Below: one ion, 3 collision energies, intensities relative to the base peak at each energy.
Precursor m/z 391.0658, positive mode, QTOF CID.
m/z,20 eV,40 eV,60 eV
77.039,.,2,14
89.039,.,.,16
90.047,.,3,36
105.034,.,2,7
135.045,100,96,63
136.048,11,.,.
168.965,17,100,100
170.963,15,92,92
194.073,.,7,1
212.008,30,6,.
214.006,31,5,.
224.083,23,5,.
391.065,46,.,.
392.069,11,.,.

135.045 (C8H7O2+) is most intense at low collision energy but is overtaken by 168.965 (C7H6Br+) at high collision energy.
Question: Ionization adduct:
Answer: [M+H]+
Question: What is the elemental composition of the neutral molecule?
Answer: C18H19BrN2O3
Question: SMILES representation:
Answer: CN(CC(=O)NCc1ccc2c(c1)OCO2)Cc1ccc(Br)cc1
